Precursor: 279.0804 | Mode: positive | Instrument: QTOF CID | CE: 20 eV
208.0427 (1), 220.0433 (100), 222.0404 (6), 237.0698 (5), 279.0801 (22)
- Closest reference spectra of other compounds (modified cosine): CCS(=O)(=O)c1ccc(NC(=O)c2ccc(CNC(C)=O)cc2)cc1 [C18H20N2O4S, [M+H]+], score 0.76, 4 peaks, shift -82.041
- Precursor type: [M+H]+
- Mass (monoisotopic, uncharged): 278.0725
- Formula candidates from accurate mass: C13H14N2O3S (+2.2 ppm), C10H12F6O2 (-3.7 ppm), C10H18ClF3OS (+4.4 ppm), C7H17Cl2FN4O2 (+6.7 ppm), C15H15ClO3 (+7.7 ppm); 42 CHNOPSFCl formulas within 10 ppm
- Molecular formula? C13H14N2O3S
- Precursor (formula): C13H15N2O3S+
- Total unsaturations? 8
- Proposed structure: CC(=O)NCCc1nc(-c2ccc(O)cc2O)cs1
